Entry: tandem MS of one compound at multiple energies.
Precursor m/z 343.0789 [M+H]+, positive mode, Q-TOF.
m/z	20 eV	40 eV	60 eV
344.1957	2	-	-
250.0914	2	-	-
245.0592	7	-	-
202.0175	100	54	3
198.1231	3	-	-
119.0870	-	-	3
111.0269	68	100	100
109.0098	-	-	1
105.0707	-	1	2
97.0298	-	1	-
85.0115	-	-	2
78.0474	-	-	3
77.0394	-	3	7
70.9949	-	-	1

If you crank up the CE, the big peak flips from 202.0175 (C7H8NO4S+) to 111.0269 (C6H7S+).
{"fragments": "202.0175 C7H8NO4S+; 111.0269 C6H7S+", "formula": "C14H18N2O4S2", "smiles": "CNS(=O)(=O)c1cc(C(=O)N(C)Cc2sccc2C)c(C)o1", "name": "N,2-dimethyl-5-(methylsulfamoyl)-N-[(3-methylthiophen-2-yl)methyl]furan-3-carboxamide"}
